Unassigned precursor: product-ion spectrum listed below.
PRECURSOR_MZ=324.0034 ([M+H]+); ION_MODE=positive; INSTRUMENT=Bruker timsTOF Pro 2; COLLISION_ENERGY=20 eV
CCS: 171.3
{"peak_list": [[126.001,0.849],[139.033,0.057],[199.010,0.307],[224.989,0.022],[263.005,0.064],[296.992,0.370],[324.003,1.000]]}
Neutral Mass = 322.9954
Formula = C13H10ClN3OS2
Rdbe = 10
Groups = amide, benzene ring, thiazole, aryl chloride
Smiles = c1(C)ncsc1C(=O)N(C)c1nc2cc(Cl)ccc2s1
